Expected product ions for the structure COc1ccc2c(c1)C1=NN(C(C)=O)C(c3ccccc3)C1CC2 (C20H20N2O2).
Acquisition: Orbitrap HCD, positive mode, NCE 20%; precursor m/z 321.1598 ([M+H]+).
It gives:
201.102:8 C12H13N2O+;279.149:3 C18H19N2O+;321.160:100 C20H21N2O2+
